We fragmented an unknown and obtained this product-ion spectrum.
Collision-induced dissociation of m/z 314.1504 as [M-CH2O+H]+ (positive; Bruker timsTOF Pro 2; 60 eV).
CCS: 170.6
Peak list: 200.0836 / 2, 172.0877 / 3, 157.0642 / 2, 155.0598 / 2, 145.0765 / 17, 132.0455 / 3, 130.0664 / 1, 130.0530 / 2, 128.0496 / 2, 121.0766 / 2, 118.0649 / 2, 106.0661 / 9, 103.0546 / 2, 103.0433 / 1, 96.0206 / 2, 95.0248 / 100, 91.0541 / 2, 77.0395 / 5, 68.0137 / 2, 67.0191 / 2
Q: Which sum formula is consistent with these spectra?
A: C18H21N3O4
Q: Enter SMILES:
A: CC(C)Oc1ccc(C(=O)O)cc1NC(=O)c1n[nH]c2c1CCCC2
Q: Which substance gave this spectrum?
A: 4-(propan-2-yloxy)-3-(4,5,6,7-tetrahydro-1H-indazole-3-amido)benzoic acid
